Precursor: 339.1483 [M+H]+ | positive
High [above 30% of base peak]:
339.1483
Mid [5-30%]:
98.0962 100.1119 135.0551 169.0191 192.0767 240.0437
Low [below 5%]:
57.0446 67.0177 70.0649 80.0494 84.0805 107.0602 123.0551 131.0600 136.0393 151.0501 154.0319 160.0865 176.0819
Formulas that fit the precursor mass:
C15H22N4O3S (-0.7 ppm), C9H21F3N4O6 (-0.9 ppm), C13H24FN2O5P (+1.0 ppm), C18H18F4N2 (+1.2 ppm); 24 CHNOPSFCl formulas within 5 ppm
From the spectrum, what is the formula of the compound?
C15H22N4O3S
Looking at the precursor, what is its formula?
C15H23N4O3S+
Assign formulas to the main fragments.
240.0437 C9H10N3O3S+, 169.0191 C7H7NO2S+, 100.1119 C6H14N+, 98.0962 C6H12N+, 84.0805 C5H10N+
Motif-indicating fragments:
84.0805 = tetrahydropyridinium (piperidine type)
Putative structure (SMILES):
Cc1nnc(-c2c(C)[nH]c(C)c2S(=O)(=O)N2CCCC(C)C2)o1
Which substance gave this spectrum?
1-{[2,5-dimethyl-4-(5-methyl-1,3,4-oxadiazol-2-yl)-1H-pyrrol-3-yl]sulfonyl}-3-methylpiperidine
MS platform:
Orbitrap ID-X, MSn scans merged into one pseudo-MS2
Which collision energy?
stepped or merged NCE 15/20/40/45/60
